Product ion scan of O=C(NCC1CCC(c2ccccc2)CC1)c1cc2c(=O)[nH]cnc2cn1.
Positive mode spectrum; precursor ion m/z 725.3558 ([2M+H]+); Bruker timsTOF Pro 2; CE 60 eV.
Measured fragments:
large (>30%)	174.030 [C8H4N3O2+], 191.057 [C8H7N4O2+], 363.183 [C21H23N4O2+]
medium (5-30%)	91.055 [C7H7+], 95.086 [C7H11+], 105.070 [C8H9+], 146.035 [C7H4N3O+], 173.046 [C8H5N4O+], 173.133 [C13H17+]
small (<5%)	81.071 [C6H9+], 117.070 [C9H9+], 131.086 [C10H11+], 203.057 [C9H7N4O2+], 285.134 [C15H17N4O2+]
CCS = 278.9
